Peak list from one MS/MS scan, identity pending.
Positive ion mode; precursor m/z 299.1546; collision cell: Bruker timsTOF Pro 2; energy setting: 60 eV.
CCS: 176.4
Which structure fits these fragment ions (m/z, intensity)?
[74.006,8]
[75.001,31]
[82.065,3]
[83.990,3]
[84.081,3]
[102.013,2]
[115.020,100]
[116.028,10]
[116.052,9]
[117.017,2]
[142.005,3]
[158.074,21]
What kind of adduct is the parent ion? [M+H]+
Neutral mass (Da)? 298.1463
Which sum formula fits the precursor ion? C13H23N4O2S+
Label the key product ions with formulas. 158.074 C6H12N3S+, 116.028 C3H6N3S+, 82.065 C5H8N+
Which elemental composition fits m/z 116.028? C3H6N3S+
Interpret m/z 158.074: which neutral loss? C7H11NO2
Q: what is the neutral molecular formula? C13H22N4O2S
How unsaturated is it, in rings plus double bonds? 5
Functional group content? urea
Any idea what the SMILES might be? CC(C)Cc1nnc(NC(=O)NC2(C)CCOCC2)s1
